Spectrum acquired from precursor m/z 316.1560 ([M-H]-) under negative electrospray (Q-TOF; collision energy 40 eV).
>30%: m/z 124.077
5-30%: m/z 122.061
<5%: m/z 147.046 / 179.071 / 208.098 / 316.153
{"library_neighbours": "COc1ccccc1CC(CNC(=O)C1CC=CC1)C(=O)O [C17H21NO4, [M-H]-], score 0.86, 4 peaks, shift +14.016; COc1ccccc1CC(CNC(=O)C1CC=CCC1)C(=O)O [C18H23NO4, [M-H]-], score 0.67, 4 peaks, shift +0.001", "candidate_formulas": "C18H23NO4 (+1.8 ppm), C8H24FN7O3S (-4.0 ppm), C12H24N5O3P (+5.0 ppm); 26 CHNOPSFCl formulas within 10 ppm", "formula": "C18H23NO4", "smiles": "COc1ccccc1CC(CNC(=O)C1C2CCCC21)C(=O)O"}
